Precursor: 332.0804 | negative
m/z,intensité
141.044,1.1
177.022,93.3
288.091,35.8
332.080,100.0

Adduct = [M-H]-
Candidate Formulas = C16H16ClN3O3 (-1.0 ppm), C9H15F4N5O2S (-1.7 ppm), C12H9F2N9O (-6.4 ppm), C12H19F4NOS2 (+9.8 ppm); 72 CHNOPSFCl formulas within 10 ppm
Formula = C16H16ClN3O3
Fragments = 288.091 C15H15ClN3O-, 177.022 C9H6ClN2-
Smiles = CC1(C(=O)O)CCN(C(=O)c2ccn(-c3cccc(Cl)c3)n2)C1
Instrument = Bruker timsTOF Pro 2
Collision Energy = 20 eV
Ccs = 191.2
